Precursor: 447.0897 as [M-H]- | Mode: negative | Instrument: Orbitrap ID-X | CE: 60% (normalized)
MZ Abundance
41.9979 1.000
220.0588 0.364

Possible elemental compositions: C20H21ClN4O4S (-0.5 ppm), C12H24F4N2O7S2 (+1.9 ppm), C14H25FN2O9S2 (-3.5 ppm); 175 CHNOPSFCl formulas within 5 ppm. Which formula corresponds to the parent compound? C20H21ClN4O4S. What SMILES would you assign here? COc1ccc(Cl)cc1S(=O)(=O)NC1(c2nc(-c3ccncc3)no2)CCCCC1.
